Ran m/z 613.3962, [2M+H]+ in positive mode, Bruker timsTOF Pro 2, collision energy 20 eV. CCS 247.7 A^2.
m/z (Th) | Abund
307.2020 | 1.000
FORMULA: C17H26N2O3
FRAGMENTS: 307.2020 C17H27N2O3+
